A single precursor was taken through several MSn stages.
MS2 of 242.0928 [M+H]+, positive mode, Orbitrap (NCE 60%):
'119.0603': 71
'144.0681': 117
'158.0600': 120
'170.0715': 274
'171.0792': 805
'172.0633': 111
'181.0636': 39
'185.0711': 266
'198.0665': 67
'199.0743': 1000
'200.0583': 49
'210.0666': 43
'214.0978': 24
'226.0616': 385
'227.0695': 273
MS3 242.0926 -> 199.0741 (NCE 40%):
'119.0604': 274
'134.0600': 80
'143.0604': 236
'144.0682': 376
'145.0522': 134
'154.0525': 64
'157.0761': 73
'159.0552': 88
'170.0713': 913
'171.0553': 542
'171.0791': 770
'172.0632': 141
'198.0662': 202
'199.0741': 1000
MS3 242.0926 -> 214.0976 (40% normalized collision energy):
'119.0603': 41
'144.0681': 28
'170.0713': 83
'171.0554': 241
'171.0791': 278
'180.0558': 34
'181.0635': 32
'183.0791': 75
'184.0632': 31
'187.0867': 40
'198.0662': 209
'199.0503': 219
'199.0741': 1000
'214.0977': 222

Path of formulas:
C13H12N3O2+ -(C2H3O)-> C11H9N3O+
C13H12N3O2+ -(CO)-> C12H12N3O+
Formula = C13H11N3O2
Class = Indolines
Smiles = COc1ccc2c(c1)C(=Cc1cnc[nH]1)C(=O)N2
